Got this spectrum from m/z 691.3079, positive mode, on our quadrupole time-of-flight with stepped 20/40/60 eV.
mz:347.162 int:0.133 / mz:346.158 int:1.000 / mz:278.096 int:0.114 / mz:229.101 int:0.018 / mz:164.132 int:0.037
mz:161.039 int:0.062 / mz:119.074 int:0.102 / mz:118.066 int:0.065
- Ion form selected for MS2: [2M+H]+
- Which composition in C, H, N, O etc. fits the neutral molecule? C18H23N3O2S
- Major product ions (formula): 346.158 C18H24N3O2S+, 119.074 C8H9N+, 118.066 C8H8N+
- Does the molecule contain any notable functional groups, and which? aniline nitrogen, sulfonamide, benzene ring, pyrazole
- Resolved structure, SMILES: Cc1nn(CC2CCC2)c(C)c1S(=O)(=O)N1CCc2ccccc21
